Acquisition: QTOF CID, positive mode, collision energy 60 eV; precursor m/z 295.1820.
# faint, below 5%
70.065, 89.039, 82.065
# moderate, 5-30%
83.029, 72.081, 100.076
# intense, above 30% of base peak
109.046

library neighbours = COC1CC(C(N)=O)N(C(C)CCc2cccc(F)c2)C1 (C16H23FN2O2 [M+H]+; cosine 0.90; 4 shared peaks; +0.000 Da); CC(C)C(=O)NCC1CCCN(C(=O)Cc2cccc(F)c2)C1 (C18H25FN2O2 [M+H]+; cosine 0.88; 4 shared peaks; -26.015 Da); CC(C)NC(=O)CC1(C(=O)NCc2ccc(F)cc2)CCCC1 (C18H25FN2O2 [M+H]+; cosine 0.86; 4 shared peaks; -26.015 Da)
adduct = [M+H]+
neutral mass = 294.1744
candidate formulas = C16H23FN2O2 (+1.2 ppm), C14H28FO3P (-4.4 ppm), C16H26N2OS (-6.3 ppm), C9H20F2N8O (+6.5 ppm); 13 CHNOPSFCl formulas within 10 ppm
formula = C16H23FN2O2
diagnostic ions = 109.046 = fluorobenzyl; 100.076 = methylene-morpholinium
smiles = CC1CN(C(C)CCc2cccc(F)c2)CC(C(N)=O)O1
